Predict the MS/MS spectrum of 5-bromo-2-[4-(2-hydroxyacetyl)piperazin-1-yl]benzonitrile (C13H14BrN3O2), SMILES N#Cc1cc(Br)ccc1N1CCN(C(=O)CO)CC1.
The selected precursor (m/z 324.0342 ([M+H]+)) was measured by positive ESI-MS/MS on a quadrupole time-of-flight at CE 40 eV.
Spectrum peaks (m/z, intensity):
- DOMINANT, 30-100%: 132.0695 [C8H8N2+] 143.0732 [C10H9N+] 144.0684 [C9H8N2+] 158.0848 [C10H10N2+] 170.0846 [C11H10N2+] 222.9868 [C9H8BrN2+] 234.9865 [C10H8BrN2+] 249.0026 [C11H10BrN2+] 266.0286 [C11H13BrN3+]
Collision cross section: 161.9
